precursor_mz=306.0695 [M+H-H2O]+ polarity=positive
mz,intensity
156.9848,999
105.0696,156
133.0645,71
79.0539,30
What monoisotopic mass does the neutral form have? 323.0724
What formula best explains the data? C16H15ClFNO3
Elemental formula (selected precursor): C16H14ClFNO2+
Key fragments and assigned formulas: 156.9848 C7H3ClFO+; 133.0645 C9H9O+; 105.0696 C8H9+
Proposed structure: O=C(NCC1(O)CCCc2occc21)c1c(F)cccc1Cl
MS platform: Orbitrap ID-X
CE: 60% (normalized)
